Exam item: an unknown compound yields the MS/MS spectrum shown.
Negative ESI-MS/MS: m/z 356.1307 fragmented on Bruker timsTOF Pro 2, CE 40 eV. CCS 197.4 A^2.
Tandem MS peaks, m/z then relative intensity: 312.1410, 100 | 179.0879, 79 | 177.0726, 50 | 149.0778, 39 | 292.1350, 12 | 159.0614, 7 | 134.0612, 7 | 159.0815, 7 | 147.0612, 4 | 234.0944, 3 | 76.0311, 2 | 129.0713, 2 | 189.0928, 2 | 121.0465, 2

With [M-H]- as the ion type, we get M = 356.1307 + 1.0073 = 357.1380.
With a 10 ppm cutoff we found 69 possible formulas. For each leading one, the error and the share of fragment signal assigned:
C20H20FNO4 +1.0 ppm, 100%
C17H21F2NO5 -2.2 ppm, 100%
C13H17F2N7O3 +5.3 ppm, 100%
C17H21F2NO5 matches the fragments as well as C20H20FNO4; still, the formula is C20H20FNO4 (+1.0 ppm, RDBE 11).
Fragment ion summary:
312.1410 C19H19FNO2-, loss of carbon dioxide (CO2)
179.0879 C11H12FO-, loss of C9H7NO3
177.0726 C11H10FO-, loss of C9H9NO3
159.0614 C11H8F-, loss of C9H11NO4
149.0778 C10H10F-, loss of C10H9NO4
Interpreted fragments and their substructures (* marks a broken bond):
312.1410 *c1ccc(C(=O)NCC2(c3ccc(F)cc3)CCOCC2)cc1
179.0879 *C1(c2ccc(F)cc2)CCOCC1
177.0726 *C1(c2ccc(F)cc2)CCOCC1
The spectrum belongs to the C20H20FNO4 compound C1COCCC1(CNC(=O)c1ccc(C(=O)O)cc1)c1ccc(F)cc1.
